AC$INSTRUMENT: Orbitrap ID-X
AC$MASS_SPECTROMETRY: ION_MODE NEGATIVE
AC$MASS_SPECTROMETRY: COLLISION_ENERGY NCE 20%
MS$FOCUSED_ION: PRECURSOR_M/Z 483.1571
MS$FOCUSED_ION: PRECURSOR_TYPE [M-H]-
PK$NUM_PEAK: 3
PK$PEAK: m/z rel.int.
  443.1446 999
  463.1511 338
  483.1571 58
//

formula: C24H23F3N6S
fragments: 463.1511 C24H21F2N6S-, 443.1446 C24H20FN6S-
neutral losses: FH (hydrogen fluoride) to 463.1511
smiles: Cc1c(CN2CCC(Nc3ncnc4sc(CC(F)(F)F)cc34)CC2)ccc2[nH]c(C#N)cc12
